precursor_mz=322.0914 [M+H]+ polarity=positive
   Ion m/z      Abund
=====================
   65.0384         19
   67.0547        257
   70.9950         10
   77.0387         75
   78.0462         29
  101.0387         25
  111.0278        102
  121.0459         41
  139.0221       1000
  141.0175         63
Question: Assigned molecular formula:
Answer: C16H16FNO3S
Question: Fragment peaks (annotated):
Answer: 121.0459 C8H6F+, 77.0387 C6H5+
Question: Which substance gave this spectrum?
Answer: 3-[(4,5-dimethylthiophen-2-yl)formamido]-2-(4-fluorophenyl)propanoic acid
Question: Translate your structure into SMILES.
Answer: Cc1cc(C(=O)NCC(C(=O)O)c2ccc(F)cc2)sc1C
Question: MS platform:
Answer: Bruker timsTOF Pro 2
Question: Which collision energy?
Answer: 60 eV
Question: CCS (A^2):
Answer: 172.4
